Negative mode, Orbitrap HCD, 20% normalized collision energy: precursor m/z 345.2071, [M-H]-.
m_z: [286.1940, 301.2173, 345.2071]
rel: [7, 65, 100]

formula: C21H30O4
precursor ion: C21H29O4-
fragments: 301.2173 C20H29O2-, 286.1940 C19H26O2-
rdbe: 7
class: Lipids and lipid-like molecules > Prenol lipids > Diterpenoids
smiles: COc1c(C(C)C)cc2c(c1O)C1(C(=O)O)CCCC(C)(C)C1CC2
name: 12-O-Methylcarnosic acid
main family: Lamiaceae
